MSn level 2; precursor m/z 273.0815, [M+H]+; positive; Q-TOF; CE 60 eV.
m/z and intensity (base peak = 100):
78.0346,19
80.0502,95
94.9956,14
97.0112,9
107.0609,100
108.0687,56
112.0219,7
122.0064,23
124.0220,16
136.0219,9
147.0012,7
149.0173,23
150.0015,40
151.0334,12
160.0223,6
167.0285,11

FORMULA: C13H12N4OS
SMILES: Cc1ncc(Cn2cnc3c(C)csc3c2=O)cn1
